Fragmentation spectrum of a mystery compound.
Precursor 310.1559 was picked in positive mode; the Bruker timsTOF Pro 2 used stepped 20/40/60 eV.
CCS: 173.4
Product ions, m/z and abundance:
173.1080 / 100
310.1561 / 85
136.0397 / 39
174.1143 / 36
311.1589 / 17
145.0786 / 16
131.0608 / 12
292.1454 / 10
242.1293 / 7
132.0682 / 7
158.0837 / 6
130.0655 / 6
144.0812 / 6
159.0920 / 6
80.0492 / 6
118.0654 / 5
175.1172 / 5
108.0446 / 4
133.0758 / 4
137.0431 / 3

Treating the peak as [M+H]+ leaves a neutral of 310.1559 - 1.0073 = 309.1486 Da.
Entry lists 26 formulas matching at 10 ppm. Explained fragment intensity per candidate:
C15H20FN3O3 -0.8 ppm, 70%
C10H21ClFN7O +2.0 ppm, 66%
C18H19N3O2 +2.9 ppm, 73%
C15H23N3O2S -8.0 ppm, 67%
Consensus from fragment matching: C18H19N3O2 (+2.9 ppm error, RDBE 11).
Product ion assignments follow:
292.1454 C18H18N3O+, loss of water (H2O)
242.1293 C14H16N3O+, loss of C4H4O
173.1080 C11H13N2+, loss of C7H7NO2
158.0837 C10H10N2+, loss of C8H10NO2
144.0812 C10H10N+, loss of C8H10N2O2
136.0397 C7H6NO2+, loss of C11H14N2
132.0682 C8H8N2+, loss of C10H12NO2
131.0608 C8H7N2+, loss of C10H13NO2
130.0655 C9H8N+, loss of C9H12N2O2
Record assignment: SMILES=O=C(c1coc(C2CC2)n1)N1CCN(C2CC2)c2ccccc21; formula=C18H19N3O2
